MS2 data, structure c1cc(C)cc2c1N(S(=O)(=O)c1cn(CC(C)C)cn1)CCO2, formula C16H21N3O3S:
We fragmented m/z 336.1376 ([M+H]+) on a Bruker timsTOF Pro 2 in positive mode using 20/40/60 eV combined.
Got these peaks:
- above 30% of base peak: 134.061 [C8H8NO+], 149.085 [C9H11NO+]
- 5-30%: 148.077 [C9H10NO+], 336.139 [C16H22N3O3S+]
- below 5%: 107.050 [C7H7O+], 120.082 [C8H10N+]
CCS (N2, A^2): 174.6
